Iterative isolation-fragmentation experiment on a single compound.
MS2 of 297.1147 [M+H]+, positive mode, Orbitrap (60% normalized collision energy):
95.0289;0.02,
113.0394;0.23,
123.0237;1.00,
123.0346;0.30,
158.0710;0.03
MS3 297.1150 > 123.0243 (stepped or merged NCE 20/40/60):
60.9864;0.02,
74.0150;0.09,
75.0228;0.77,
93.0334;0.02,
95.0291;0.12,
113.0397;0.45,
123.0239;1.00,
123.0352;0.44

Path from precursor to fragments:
C16H14FN4O+ -(C9H10N4)-> C7H4FO+
Question: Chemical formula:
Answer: C16H13FN4O
Question: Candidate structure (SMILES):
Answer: Cn1cnc(-c2cccc(NC(=O)c3ccc(F)cc3)c2)n1
